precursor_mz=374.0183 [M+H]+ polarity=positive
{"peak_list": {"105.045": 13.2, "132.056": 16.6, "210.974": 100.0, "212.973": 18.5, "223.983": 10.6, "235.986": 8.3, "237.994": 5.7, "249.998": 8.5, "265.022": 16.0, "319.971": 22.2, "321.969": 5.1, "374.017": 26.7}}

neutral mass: 373.0096
formula: C13H16BrN3O3S
smiles: O=S(=O)(CCOCC1CC1)Nc1ncc2[nH]ccc2c1Br
instrument: Bruker timsTOF Pro 2
collision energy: 20/40/60 eV combined
ccs: 172.2
